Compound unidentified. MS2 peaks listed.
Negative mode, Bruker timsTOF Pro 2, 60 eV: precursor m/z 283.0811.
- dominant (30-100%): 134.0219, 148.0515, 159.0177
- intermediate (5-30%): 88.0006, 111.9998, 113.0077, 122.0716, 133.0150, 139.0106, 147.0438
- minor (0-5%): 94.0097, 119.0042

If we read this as [M-H]-, the neutral should be 283.0811 + 1.0073 = 284.0884 Da.
There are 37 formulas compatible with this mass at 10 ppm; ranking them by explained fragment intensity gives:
C10H13FN6OS +9.9 ppm, 100%
C12H11F3N4O -0.4 ppm, 99%
C10H16N6S2 +2.1 ppm, 94%
C9H12N6O5 +5.1 ppm, 86%
C10H16F3N2O2P -6.2 ppm, 86%
Tie-break: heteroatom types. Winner C12H11F3N4O (-0.4 ppm, RDBE 8); runner-up C10H13FN6OS needs more element kinds.
Annotated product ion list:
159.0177 C6H2F3N2-, loss of C6H8N2O
148.0515 C7H6N3O-, loss of C5H4F3N
139.0106 C6HF2N2-, loss of C6H9FN2O
134.0219 C5H3F3N-, loss of C7H7N3O
122.0716 C6H8N3-, loss of C6H2F3NO
The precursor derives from N-(3-cyclopropyl-1H-pyrazol-5-yl)-5-(trifluoromethyl)-1H-pyrrole-2-carboxamide (C12H11F3N4O), SMILES O=C(Nc1cc(C2CC2)n[nH]1)c1ccc(C(F)(F)F)[nH]1.
